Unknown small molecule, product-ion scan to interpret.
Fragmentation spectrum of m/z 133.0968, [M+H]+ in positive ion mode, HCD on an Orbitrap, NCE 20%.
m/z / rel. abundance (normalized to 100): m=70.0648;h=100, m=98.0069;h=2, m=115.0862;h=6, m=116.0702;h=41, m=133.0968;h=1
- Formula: C5H12N2O2
- Which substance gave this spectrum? L-ornithine
- Candidate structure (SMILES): NCCCC(N)C(=O)O
